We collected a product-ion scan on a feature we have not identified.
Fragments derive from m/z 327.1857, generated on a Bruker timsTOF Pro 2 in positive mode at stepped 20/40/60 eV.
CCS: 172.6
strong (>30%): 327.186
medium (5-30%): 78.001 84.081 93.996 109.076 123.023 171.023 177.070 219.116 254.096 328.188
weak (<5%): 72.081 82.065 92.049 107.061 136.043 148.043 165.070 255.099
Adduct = [M+H]+
Neutral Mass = 326.1776
Precursor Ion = C15H27N4O2S+
Fragments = 254.096 C11H16N3O2S+, 219.116 C9H19N2O2S+, 109.076 C6H9N2+, 93.996 CH4NO2S+, 84.081 C5H10N+
Diagnostic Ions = 84.081 = tetrahydropyridinium (piperidine type)
Formula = C15H26N4O2S
Rdbe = 5
Groups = aniline nitrogen, sulfonamide, pyridine, piperidine
Smiles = Cc1cccc(NC2CCN(S(=O)(=O)N(C)C(C)C)CC2)n1
